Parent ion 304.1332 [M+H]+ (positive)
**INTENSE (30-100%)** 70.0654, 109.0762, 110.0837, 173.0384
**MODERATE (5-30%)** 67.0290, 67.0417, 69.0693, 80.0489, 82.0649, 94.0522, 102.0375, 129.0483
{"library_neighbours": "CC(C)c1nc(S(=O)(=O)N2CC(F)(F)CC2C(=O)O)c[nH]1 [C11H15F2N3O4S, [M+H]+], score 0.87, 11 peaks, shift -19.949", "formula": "C12H21N3O4S", "precursor_ion": "C12H22N3O4S+", "rdbe": "4", "smiles": "CC(C)c1nc(S(=O)(=O)NCC(C(=O)O)C(C)C)c[nH]1", "instrument": "Bruker timsTOF Pro 2", "collision_energy": "60 eV", "ccs": "168.6"}
